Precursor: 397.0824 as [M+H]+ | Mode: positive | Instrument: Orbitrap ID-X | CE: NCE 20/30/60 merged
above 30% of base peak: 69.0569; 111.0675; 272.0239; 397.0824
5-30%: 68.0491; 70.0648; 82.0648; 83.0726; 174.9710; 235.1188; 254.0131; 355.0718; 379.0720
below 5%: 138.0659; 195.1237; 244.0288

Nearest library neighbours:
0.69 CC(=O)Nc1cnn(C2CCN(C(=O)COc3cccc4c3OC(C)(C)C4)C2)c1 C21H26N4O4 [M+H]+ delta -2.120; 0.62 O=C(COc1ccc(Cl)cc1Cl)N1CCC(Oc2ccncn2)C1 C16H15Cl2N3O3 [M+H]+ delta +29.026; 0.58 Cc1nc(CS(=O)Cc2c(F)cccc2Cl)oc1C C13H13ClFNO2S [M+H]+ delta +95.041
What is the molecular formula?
C17H18Cl2N4O3
Which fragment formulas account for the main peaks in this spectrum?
272.0239 C12H12Cl2NO2+; 69.0569 C4H7N+; 68.0491 C4H6N+
Enter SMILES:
c1(OCC(=O)N2CCC(n3cc(NC(C)=O)cn3)C2)ccc(Cl)cc1Cl
